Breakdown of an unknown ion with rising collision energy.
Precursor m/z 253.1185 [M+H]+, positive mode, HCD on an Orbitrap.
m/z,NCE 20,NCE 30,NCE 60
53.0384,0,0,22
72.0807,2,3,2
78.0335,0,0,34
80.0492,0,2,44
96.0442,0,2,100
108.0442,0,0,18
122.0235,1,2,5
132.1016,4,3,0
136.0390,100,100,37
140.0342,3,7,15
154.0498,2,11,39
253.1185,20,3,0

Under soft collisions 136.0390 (C7H6NO2+) leads; under hard collisions 96.0442 (C5H6NO+) leads.
Q: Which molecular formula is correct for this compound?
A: C12H16N2O4
Q: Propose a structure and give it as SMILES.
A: N(CCC)(CC(=O)O)C(=O)c1cccnc1OC
